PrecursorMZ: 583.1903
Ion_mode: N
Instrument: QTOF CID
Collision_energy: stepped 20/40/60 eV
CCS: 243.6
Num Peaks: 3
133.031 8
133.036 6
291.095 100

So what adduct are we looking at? [2M-H]-. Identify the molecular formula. C13H16N4O2S.
